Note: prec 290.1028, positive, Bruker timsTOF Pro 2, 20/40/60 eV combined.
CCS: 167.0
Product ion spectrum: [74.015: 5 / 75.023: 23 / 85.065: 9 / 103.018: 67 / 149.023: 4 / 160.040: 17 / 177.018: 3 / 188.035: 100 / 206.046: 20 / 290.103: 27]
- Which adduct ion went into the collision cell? [M+H]+
- Calculate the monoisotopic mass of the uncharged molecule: 289.0950
- Which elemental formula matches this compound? C15H15NO5
- Elemental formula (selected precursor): C15H16NO5+
- What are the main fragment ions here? 206.046 C10H8NO4+; 188.035 C10H6NO3+; 160.040 C9H6NO2+; 103.018 C7H3O+; 75.023 C6H3+
- Double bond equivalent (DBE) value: 9
- Which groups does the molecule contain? ester; imide; benzene ring
- Library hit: (3-methyloxetan-3-yl)methyl 2-methyl-1,3-dioxo-2,3-dihydro-1H-isoindole-5-carboxylate
- Give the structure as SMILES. c1c(C(=O)OCC2(C)COC2)ccc2c1C(=O)N(C)C2=O
